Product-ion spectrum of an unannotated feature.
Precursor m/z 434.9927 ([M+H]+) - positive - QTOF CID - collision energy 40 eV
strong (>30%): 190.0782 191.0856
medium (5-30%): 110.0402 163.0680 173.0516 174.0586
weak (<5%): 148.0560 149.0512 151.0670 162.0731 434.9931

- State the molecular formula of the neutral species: C17H12BrFN4O2S
- What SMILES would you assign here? Cc1cc(NS(=O)(=O)c2cc(Br)cc(C#N)c2)n(-c2ccc(F)cc2)n1
